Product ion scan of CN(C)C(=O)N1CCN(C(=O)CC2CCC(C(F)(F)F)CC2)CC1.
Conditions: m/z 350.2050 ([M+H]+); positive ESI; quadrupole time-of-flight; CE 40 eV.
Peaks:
m/z: 71.061 relInt: 4 label: C3H7N2+, m/z: 72.045 relInt: 40 label: C3H6NO+, m/z: 85.076 relInt: 6 label: C4H9N2+, m/z: 113.072 relInt: 100 label: C5H9N2O+, m/z: 125.077 relInt: 17, m/z: 145.083 relInt: 33 label: C8H11F2+, m/z: 158.130 relInt: 25 label: C7H16N3O+, m/z: 165.089 relInt: 15 label: C8H12F3+.
CCS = 178.5
